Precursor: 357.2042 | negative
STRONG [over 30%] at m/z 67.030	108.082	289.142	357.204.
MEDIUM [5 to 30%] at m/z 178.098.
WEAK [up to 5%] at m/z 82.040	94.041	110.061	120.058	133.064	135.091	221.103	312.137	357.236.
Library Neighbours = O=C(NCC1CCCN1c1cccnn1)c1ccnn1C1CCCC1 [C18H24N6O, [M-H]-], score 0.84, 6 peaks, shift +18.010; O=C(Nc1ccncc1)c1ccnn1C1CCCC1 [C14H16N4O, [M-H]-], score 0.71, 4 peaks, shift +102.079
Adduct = [M-H]-
Candidate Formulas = C18H26N6O2 (-0.7 ppm), C13H26F4N6O (+2.9 ppm), C17H30F4O3 (-4.6 ppm), C18H28F6 (+5.5 ppm), C13H32ClFN6S (+9.2 ppm); 39 CHNOPSFCl formulas within 10 ppm
Formula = C18H26N6O2
Fragments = 289.142 C13H17N6O2-; 178.098 C9H12N3O-; 120.058 C6H6N3-; 94.041 C4H4N3-; 67.030 C3H3N2-
Groups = amide, alcohol, pyrazole
Smiles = Cn1cnnc1C1CC(O)C(CNC(=O)c2ccnn2C2CCCC2)C1
Instrument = Bruker timsTOF Pro 2
Collision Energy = 40 eV
Ccs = 200.9
